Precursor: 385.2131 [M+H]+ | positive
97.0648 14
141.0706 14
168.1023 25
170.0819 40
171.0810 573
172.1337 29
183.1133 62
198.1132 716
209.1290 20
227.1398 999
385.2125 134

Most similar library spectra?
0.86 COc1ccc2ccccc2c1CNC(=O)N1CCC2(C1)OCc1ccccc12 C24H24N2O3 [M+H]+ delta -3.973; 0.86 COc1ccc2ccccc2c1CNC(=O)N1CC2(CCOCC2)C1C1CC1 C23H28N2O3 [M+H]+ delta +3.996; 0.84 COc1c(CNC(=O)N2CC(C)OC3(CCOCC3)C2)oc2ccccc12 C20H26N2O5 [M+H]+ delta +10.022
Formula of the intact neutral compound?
C22H28N2O4
Annotation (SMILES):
COc1ccc2ccccc2c1CNC(=O)N1CC(C)OC2(CCOCC2)C1
MS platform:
Bruker timsTOF Pro 2
Collision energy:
20 eV
CCS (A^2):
192.9
